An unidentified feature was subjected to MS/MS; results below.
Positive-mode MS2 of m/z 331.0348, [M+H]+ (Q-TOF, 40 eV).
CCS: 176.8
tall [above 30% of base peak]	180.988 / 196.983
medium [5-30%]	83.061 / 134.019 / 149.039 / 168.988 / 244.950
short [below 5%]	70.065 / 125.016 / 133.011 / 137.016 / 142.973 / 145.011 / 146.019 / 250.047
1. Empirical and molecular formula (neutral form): C13H15ClN2O2S2
2. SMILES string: O=S(=O)(c1c(C)sc2ccc(Cl)cc12)N1CCC(N)C1
